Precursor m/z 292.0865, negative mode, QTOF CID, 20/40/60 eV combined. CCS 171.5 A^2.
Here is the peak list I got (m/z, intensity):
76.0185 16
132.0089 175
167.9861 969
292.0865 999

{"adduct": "[M-H]-", "formula": "C14H16ClN3O2", "precursor_ion": "C14H15ClN3O2-", "fragments": "167.9861 C7H3ClNO2-; 132.0089 C7H2NO2-", "smiles": "CC(C)c1cc(C(=O)Nc2ccc(Cl)cc2O)n(C)n1"}
